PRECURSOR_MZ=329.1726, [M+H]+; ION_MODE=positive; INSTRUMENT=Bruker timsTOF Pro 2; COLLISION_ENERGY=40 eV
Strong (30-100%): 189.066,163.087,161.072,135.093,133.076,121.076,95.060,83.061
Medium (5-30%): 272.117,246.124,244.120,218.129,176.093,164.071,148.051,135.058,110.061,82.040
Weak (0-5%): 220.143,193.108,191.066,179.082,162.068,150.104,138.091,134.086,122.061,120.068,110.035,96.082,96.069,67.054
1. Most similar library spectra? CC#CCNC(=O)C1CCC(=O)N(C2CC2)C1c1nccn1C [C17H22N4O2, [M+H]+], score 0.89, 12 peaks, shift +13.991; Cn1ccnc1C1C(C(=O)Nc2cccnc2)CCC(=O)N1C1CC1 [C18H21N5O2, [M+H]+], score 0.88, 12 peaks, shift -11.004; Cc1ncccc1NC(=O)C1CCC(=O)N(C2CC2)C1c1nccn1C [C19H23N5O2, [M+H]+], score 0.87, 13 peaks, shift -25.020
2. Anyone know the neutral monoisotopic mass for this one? 328.1648
3. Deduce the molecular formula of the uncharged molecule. C16H20N6O2
4. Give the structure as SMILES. Cn1ccnc1C1C(C(=O)Nc2cn[nH]c2)CCC(=O)N1C1CC1
